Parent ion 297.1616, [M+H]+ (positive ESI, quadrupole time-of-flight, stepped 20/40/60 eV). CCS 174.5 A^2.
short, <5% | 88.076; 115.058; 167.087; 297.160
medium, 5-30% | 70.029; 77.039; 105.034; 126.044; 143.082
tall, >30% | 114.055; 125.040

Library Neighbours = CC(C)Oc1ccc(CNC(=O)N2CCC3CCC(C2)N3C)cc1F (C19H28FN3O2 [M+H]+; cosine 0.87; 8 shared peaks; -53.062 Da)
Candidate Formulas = C12H22F2N2O4 (-1.5 ppm), C15H21FN2O3 (+2.4 ppm), C12H26Cl2N4 (+2.9 ppm), C10H22ClFN6O (+5.3 ppm), C8H24N8S2 (-7.5 ppm); 25 CHNOPSFCl formulas within 10 ppm
Formula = C15H21FN2O3
Fragments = 167.087 C10H12FO+; 143.082 C6H11N2O2+; 125.040 C7H6FO+; 114.055 C5H8NO2+; 105.034 C7H5O+; 77.039 C6H5+; 70.029 C3H4NO+
Rdbe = 6
Smiles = CC(C)Oc1ccc(CNC(=O)N2CCOCC2)cc1F
